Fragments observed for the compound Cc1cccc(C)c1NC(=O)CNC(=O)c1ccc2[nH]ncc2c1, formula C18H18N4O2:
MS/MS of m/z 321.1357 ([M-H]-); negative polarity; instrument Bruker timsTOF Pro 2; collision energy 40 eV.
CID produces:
MINOR [up to 5%] | 129.047 [C8H5N2-],143.074 [C10H9N-],155.049
MODERATE [5 to 30%] | 116.038 [C7H4N2-],130.066 [C9H8N-],142.042 [C8H4N3-],145.041 [C8H5N2O-],160.051 [C8H6N3O-],174.066 [C9H8N3O-],200.047 [C10H6N3O2-],321.135 [C18H17N4O2-]
MAJOR [over 30%] | 117.047 [C7H5N2-],120.083 [C8H10N-],156.057 [C9H6N3-],159.093 [C10H11N2-],172.052 [C9H6N3O-],177.103 [C10H13N2O-]
CCS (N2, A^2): 185.2
